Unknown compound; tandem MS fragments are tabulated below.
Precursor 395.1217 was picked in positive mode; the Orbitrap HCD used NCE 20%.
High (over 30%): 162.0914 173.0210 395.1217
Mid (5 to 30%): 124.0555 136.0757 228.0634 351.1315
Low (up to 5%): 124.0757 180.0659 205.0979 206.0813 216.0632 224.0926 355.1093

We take [M+H]+, so the intact neutral weighs 395.1217 - 1.0073 = 394.1144 Da.
Accurate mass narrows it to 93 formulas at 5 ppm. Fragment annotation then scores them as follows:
C19H17F3N2O4 +1.0 ppm, 98%
C14H15FN8O5 -1.3 ppm, 98%
C16H18F4N2O5 -1.9 ppm, 98%
C13H19FN4O9 +2.1 ppm, 98%
NOTE: C19H17F3N2O4 and C14H15FN8O5 tie on coverage -> reporting C19H17F3N2O4 (+1.0 ppm, RDBE 11)
Major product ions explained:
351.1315 C18H18F3N2O2+, loss of carbon dioxide (CO2)
228.0634 C11H9F3NO+, loss of C8H9NO3
206.0813 C11H12NO3+, loss of C8H6F3NO
173.0210 C8H4F3O+, loss of C11H14N2O3
162.0914 C10H12NO+, loss of C9H6F3NO3
136.0757 C8H10NO+, loss of C11H8F3NO3
124.0757 C7H10NO+, loss of C12H8F3NO3
We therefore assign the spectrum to COc1ccc(N2CC(CNC(=O)c3cccc(C(F)(F)F)c3)OC2=O)cc1, a compound of formula C19H17F3N2O4.
